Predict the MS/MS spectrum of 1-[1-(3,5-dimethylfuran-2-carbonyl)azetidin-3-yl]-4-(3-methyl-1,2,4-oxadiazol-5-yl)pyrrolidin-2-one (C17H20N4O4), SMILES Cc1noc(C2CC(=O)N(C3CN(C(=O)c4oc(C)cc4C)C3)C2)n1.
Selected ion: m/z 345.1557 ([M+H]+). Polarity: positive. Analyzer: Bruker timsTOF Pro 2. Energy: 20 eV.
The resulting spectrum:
mz	rel. int.
123.0446	747
136.0763	22
140.0717	52
151.0508	54
152.0714	51
178.0870	232
180.0776	106
205.1092	47
206.0929	413
224.1036	714
249.0989	56
345.1567	1000
